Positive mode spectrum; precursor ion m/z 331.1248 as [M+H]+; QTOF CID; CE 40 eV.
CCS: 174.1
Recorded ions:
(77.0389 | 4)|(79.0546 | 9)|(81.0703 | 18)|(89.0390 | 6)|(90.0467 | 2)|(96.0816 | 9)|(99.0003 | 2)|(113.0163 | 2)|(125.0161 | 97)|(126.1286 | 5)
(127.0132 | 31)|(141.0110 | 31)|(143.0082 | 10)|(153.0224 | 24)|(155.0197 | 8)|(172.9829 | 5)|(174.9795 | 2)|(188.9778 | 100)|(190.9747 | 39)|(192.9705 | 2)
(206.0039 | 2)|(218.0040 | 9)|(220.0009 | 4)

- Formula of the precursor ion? C15H24ClN2O2S+
- Which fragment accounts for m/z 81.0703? C6H9+
- Which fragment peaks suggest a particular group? 77.0389 = phenyl
- Anyone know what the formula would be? C15H23ClN2O2S
- What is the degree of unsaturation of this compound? 5
- List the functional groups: tertiary amine; sulfonamide; benzene ring; aryl chloride
- Candidate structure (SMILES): Cc1ccc(S(=O)(=O)NCC2(N(C)C)CCCC2)c(Cl)c1
- Known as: 2-chloro-N-{[1-(dimethylamino)cyclopentyl]methyl}-4-methylbenzene-1-sulfonamide
